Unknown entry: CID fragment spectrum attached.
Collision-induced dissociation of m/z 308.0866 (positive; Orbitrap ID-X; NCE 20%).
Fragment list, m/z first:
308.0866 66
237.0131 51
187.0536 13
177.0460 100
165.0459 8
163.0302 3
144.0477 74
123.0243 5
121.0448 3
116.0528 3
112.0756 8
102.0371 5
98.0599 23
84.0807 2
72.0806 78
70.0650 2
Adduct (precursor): [M+H]+
Exact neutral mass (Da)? 307.0791
Formula, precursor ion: C14H15FN3O2S+
Annotate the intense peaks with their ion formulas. 237.0131 C10H6FN2O2S+, 144.0477 C6H10NOS+, 72.0806 C4H10N+
How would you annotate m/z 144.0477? C6H10NOS+
What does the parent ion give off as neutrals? C4H9N (pyrrolidine) to 237.0131
Provide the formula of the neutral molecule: C14H14FN3O2S
How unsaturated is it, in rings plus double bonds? 9
Detected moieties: amide; thioether; benzene ring; pyrrolidine; aryl fluoride
Structure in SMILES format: O=C(CSc1nnc(-c2ccccc2F)o1)N1CCCC1
